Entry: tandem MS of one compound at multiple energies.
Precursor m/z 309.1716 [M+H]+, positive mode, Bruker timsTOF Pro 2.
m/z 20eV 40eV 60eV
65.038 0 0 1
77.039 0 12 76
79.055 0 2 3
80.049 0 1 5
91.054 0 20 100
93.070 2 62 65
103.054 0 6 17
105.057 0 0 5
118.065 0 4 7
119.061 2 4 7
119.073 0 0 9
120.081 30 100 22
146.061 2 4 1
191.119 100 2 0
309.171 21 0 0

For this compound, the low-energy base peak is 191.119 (C11H15N2O+) and the high-energy base peak is 91.054 (C7H7+).
Formula: C18H20N4O
Connectivity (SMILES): N(Cc1ccc(Cn2cnc3ccccc32)cc1)C(=O)NCC
